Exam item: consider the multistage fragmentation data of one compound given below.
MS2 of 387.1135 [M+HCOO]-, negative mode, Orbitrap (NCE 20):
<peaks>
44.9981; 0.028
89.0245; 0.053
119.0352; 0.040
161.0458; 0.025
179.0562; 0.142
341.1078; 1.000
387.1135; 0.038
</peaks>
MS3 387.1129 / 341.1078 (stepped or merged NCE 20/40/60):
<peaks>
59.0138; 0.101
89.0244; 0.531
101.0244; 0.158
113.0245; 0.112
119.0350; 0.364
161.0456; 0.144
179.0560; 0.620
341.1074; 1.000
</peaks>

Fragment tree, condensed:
C13H23O13-, minus CH2O2 gives C12H21O11-
Question: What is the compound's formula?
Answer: C12H22O11
Question: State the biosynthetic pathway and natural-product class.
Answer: Carbohydrates / Saccharides / Disaccharides
Question: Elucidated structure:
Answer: OC1C(OC2OC(CO)C(O)C(O)C2O)OC(CO)C(O)C1O
Question: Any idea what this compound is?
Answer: trehalose
Question: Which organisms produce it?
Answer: Caenorhabditis elegans, Streptomyces coelicolor, Streptomyces albidoflavus and 4 more
